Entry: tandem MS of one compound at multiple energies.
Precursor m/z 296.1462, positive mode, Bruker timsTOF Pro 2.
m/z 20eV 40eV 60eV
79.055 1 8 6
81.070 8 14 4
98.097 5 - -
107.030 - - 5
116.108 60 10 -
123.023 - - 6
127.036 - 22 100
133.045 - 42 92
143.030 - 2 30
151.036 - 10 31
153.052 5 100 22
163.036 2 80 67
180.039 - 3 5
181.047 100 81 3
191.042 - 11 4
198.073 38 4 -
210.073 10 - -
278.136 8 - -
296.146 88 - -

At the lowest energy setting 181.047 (C10H7F2O+) is the base peak; at the highest, 127.036 (C7H5F2+) is.
adduct: [M+H]+
formula: C16H19F2NO2
name: 2-(2,4-difluorophenyl)-N-[2-(oxolan-2-yl)ethyl]cyclopropane-1-carboxamide
smiles: O=C(NCCC1CCCO1)C1CC1c1ccc(F)cc1F
